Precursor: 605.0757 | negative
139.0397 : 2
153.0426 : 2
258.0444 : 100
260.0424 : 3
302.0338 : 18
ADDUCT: [2M-H]-
FORMULA: C11H13NO7S
FRAGMENTS: 302.0338 C11H12NO7S-, 258.0444 C10H12NO5S-
SMILES: O=S(=O)(c1cc(C(=O)OC)c(C)o1)N1CC(C(=O)O)C1
INSTRUMENT: Bruker timsTOF Pro 2
COLLISION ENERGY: 40 eV
CCS: 218.8
